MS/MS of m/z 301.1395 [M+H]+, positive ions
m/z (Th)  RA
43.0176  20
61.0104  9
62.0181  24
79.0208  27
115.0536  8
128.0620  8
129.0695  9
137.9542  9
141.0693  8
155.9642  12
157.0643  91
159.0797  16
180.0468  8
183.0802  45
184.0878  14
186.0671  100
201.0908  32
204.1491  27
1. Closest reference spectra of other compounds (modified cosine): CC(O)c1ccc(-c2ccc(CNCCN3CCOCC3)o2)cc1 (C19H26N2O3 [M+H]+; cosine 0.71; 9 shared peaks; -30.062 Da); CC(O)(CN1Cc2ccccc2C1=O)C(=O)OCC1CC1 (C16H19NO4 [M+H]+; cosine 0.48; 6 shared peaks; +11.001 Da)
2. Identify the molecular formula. C14H16N6O2
3. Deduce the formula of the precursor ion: C14H17N6O2+
4. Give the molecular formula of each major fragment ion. 201.0908 C13H13O2+; 183.0802 C13H11O+; 159.0797 C11H11O+; 157.0643 C11H9O+; 141.0693 C11H9+; 129.0695 C10H9+; 115.0536 C9H7+; 43.0176 C2H3O+
5. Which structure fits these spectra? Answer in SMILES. CC(O)c1ccc(-c2ccc(CNn3nnnc3N)o2)cc1
6. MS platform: Orbitrap ID-X
7. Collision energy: NCE 60
